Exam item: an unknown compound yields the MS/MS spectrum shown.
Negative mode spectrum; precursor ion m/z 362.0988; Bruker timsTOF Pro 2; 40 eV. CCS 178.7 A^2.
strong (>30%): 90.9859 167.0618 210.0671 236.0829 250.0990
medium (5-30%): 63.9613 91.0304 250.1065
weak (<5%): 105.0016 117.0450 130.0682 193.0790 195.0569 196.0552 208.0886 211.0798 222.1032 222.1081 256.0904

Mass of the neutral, [M-H]- basis: 362.0988 + 1.0073 = 363.1061 Da
106 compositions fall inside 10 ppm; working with C17H18FN3O3S (+2.2 ppm; RDBE 10).
Can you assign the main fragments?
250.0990 C15H12N3O-, loss of C2H5FO2S
236.0829 C14H10N3O-, loss of C3H7FO2S
210.0671 C12H8N3O-, loss of C5H9FO2S
167.0618 C11H7N2-, loss of C6H10FNO3S
91.0304 C5H3N2-, loss of C12H14FNO3S
90.9859 C2H3O2S-, loss of C15H14FN3O
63.9613 O2S-, loss of C17H17FN3O
Cleavage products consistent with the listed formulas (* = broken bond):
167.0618 *c1ccccc1Nc1ncccc1*
91.0304 *Nc1ncccc1*
The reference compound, CC1CN(C(=O)c2cccnc2Nc2ccccc2F)CCS1(=O)=O, has the formula C17H18FN3O3S.
